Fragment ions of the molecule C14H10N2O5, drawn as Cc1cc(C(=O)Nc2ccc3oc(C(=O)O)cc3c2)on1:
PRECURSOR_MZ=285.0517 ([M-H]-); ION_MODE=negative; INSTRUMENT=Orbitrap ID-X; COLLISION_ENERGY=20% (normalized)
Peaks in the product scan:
strong (>30%): 158.0241 [C9H4NO2-] 241.0610 [C13H9N2O3-]
medium (5-30%): 132.0449 [C8H6NO-] 200.0346 226.0376 [C12H6N2O3-] 285.0511 [C14H9N2O5-]
weak (<5%): 202.0139 [C10H4NO4-]
